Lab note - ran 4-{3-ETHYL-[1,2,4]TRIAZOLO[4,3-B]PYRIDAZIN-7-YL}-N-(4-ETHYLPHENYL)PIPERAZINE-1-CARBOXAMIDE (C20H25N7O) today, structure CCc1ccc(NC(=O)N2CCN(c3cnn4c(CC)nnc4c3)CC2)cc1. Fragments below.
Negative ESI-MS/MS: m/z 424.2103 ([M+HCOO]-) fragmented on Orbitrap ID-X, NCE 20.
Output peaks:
5-30%: 257.1147; 204.1245; 188.0932
>30%: 378.2040; 231.1354
